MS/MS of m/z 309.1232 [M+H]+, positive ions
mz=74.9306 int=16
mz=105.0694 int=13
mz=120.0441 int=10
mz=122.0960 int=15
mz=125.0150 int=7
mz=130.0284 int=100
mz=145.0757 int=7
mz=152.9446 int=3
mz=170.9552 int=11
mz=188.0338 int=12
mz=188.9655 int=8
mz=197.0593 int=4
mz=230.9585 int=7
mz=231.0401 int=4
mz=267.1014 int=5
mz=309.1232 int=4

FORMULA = C18H16N2O3
FRAGMENTS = 130.0284 C8H4NO+; 122.0960 C8H12N+; 105.0694 C8H9+
GROUPS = ester, amide, nitrile, benzene ring
SMILES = N#Cc1cccc(C(=O)OCC(=O)NCCc2ccccc2)c1
INSTRUMENT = Orbitrap ID-X
COLLISION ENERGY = stepped or merged NCE 20/30/60
